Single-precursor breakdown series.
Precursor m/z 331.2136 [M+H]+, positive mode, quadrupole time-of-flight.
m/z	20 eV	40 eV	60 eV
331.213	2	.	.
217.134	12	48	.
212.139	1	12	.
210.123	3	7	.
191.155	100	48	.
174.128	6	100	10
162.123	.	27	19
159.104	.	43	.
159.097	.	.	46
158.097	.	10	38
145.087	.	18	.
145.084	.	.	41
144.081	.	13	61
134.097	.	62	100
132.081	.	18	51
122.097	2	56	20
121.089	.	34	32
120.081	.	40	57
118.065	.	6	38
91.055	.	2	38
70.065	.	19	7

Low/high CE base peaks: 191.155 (C12H19N2+) / 134.097 (C9H12N+).
Fragment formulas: 217.134 C13H17N2O+, 212.139 C10H18N3O2+, 191.155 C12H19N2+, 174.128 C12H16N+, 159.104 C11H13N+, 158.097 C11H12N+, 145.087 C10H11N+, 144.081 C10H10N+. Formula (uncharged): C18H26N4O2. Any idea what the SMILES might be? c12ccccc1CN(C(=O)NC1CCN(C)C1=O)C(CC)CN2C.
